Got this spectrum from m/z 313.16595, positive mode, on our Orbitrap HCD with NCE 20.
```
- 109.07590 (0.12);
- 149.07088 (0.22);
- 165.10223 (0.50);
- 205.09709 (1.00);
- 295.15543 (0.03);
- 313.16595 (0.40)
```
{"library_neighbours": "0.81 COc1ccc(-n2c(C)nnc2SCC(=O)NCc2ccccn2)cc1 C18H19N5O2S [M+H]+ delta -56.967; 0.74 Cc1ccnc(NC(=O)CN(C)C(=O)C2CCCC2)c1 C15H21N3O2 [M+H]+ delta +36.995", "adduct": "[M+H]+", "formula": "C17H20N4O2", "smiles": "c1(OC)cnc2c(c1)CCCN2C(=O)C1CC1c1ccnn1C"}
